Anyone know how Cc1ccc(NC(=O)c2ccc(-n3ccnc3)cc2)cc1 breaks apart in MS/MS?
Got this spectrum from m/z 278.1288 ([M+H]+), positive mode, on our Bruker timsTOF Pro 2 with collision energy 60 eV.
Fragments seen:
69.0458:3 76.0309:10 77.0385:10 79.0546:6 89.0390:25 90.0469:27 91.0546:18 102.0348:4 104.0258:5 104.0492:5 106.0657:14 116.0501:38 117.0578:49 142.0533:5 143.0612:59 144.0688:100
Ion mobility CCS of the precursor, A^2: 178.5
